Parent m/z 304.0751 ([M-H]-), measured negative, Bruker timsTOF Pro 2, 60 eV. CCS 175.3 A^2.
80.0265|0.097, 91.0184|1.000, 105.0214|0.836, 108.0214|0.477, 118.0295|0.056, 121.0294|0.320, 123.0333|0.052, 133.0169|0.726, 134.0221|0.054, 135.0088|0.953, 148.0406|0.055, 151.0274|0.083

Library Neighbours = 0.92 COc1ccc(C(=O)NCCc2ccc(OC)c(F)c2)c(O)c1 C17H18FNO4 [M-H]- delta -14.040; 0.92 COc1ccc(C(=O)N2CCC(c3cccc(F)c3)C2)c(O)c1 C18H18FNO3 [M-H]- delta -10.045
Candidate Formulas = C16H16ClNO3 (+1.7 ppm), C15H16NO4P (+2.2 ppm), C8H20ClN3O5S (+3.8 ppm), C17H11N3O3 (+7.7 ppm); 55 CHNOPSFCl formulas within 10 ppm
Formula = C16H16ClNO3
Smiles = Oc1cc(OC)ccc1C(=O)NCCc1ccc(Cl)cc1
